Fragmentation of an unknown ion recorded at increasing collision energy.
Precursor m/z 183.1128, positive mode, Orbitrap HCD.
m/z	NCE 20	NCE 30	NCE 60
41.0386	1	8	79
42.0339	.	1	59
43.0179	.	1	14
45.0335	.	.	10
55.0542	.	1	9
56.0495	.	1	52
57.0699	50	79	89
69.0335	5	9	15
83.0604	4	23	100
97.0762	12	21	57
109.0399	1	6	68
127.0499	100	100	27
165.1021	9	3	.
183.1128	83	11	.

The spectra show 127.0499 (C5H7N2O2+) as the strongest signal at low energy, with 83.0604 (C4H7N2+) taking its place at high energy.
Which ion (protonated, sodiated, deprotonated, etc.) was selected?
[M+H]+
Which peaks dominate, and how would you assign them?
127.0499 C5H7N2O2+; 109.0399 C5H5N2O+; 97.0762 C5H9N2+; 83.0604 C4H7N2+; 57.0699 C4H9+; 41.0386 C3H5+
Q: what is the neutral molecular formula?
C9H14N2O2
Structure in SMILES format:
Cc1c(C(=O)O)cnn1CC(C)C
